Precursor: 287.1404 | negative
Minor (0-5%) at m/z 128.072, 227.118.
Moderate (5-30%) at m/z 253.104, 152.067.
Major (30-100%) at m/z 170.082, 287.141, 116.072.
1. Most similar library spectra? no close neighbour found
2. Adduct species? [M-H]-
3. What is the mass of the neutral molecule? 288.1474
4. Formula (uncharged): C16H20N2O3
5. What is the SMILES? Cc1ccc(-c2cc(CNC(C)(C)CC(=O)O)on2)cc1
6. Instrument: Bruker timsTOF Pro 2
7. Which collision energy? 20 eV
8. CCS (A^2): 185.9
